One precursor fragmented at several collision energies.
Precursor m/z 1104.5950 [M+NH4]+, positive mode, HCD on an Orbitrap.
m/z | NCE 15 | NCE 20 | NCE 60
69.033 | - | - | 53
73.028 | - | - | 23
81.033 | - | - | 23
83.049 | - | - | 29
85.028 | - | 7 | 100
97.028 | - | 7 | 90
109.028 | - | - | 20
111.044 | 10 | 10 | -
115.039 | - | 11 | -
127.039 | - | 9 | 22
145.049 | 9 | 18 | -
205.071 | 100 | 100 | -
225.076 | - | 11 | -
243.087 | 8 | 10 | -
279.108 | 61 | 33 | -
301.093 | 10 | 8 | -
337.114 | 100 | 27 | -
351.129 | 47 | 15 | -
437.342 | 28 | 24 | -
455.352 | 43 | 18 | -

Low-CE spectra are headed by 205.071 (C8H13O6+); high-CE spectra are headed by 85.028 (C4H5O2+).
Which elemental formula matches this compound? C54H86O22
Compound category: Lipids and lipid-like molecules > Prenol lipids > Terpene glycosides
Best-matching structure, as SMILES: CC(=O)OC1C(O)COC(OC2C(C)OC(OC3C(OC4C(OC5CCC6(C)C(CCC7(C)C6CC=C6C8CC(C)(C)CCC8(C(=O)O)CCC67C)C5(C)CO)OC(CO)C(O)C4O)OCC(O)C3O)C(O)C2O)C1O
